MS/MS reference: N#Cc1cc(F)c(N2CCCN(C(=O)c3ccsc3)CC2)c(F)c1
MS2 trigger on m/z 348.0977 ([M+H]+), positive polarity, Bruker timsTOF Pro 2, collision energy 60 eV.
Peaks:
82.995, 22 (C4H3S+)
110.990, 100 (C5H3OS+)
112.987, 5
Ion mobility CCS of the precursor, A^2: 179.0
